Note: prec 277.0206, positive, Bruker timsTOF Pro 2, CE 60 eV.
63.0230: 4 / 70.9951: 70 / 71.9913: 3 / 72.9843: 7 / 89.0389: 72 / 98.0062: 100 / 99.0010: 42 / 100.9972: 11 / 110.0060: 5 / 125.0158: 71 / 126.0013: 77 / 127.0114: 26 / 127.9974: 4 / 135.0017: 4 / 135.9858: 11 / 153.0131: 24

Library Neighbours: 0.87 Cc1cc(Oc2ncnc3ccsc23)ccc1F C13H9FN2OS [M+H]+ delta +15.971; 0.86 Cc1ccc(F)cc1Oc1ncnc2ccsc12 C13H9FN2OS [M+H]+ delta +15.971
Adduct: [M+H]+
Formula: C13H9ClN2OS
Fragments: 135.9858 C6H2NOS+, 135.0017 C6H3N2S+, 125.0158 C7H6Cl+, 89.0389 C7H5+
Smiles: Cc1cc(Oc2ncnc3ccsc23)ccc1Cl
